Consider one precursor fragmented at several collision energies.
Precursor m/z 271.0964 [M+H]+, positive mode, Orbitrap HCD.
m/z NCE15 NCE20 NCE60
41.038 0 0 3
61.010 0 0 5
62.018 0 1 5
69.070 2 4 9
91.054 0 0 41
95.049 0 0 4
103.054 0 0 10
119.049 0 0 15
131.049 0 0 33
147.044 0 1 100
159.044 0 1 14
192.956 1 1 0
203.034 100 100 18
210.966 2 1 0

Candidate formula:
C16H14O4
To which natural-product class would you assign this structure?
Shikimates and Phenylpropanoids / Coumarins
Translate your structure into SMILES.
CC(C)=CCOc1c2ccoc2cc2oc(=O)ccc12
Name:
Isoimperatorin
